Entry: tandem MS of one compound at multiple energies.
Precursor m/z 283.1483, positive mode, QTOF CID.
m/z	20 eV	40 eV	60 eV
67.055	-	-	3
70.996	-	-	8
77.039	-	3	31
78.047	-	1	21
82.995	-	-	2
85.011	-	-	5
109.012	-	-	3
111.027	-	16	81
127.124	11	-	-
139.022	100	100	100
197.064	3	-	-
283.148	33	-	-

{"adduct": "[M+H]+", "formula": "C14H22N2O2S", "smiles": "Cc1cc(C(=O)N2CCN(CC(C)O)CC2)c(C)s1"}
